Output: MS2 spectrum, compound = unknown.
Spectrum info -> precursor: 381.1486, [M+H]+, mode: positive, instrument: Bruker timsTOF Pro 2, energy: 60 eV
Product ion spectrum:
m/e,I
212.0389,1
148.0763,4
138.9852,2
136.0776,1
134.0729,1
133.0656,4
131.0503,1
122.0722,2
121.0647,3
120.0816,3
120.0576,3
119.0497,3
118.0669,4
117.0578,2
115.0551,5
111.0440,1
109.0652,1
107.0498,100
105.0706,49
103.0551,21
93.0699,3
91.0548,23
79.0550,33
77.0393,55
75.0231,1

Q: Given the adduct [M+H]+, what is the neutral mass? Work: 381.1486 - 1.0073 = 380.1413 Da.
Accurate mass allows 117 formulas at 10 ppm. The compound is C18H24N2O5S (+1.9 ppm, 8 rings plus double bonds).
Candidate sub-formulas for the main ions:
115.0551 C9H7+, loss of C9H18N2O5S
107.0498 C7H7O+, loss of C11H18N2O4S
105.0706 C8H9+, loss of C10H16N2O5S
103.0551 C8H7+, loss of C10H18N2O5S
91.0548 C7H7+, loss of C11H18N2O5S
79.0550 C6H7+, loss of C12H18N2O5S
77.0393 C6H5+, loss of C12H20N2O5S; phenyl
This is 4-(2-{2-[5-(methoxymethyl)furan-2-yl]pyrrolidin-1-yl}ethoxy)benzene-1-sulfonamide (C18H24N2O5S): COCc1ccc(C2CCCN2CCOc2ccc(S(N)(=O)=O)cc2)o1
